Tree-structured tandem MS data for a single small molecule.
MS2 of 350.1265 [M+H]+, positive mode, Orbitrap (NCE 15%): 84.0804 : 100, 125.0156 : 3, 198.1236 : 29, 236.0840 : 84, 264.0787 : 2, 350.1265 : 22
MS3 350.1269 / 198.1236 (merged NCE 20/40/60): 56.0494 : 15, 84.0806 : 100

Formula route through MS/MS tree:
C17H21ClN3O3+, minus C8H5ClO gives C9H16N3O2+
Molecular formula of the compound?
C17H20ClN3O3
In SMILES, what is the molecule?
COCc1noc(C2CCCCN2C(=O)Cc2ccccc2Cl)n1
